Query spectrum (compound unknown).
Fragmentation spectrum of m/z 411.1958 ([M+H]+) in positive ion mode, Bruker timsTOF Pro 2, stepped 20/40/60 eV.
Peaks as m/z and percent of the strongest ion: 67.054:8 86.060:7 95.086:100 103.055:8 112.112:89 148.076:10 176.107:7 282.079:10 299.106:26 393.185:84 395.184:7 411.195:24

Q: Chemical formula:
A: C20H30N2O5S
Q: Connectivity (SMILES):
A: c1(CCC(=O)NC2CCCC2(C)CO)ccc(S(=O)(=O)N2CCOCC2)cc1
Q: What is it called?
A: N-[2-(hydroxymethyl)-2-methylcyclopentyl]-3-[4-(morpholine-4-sulfonyl)phenyl]propanamide
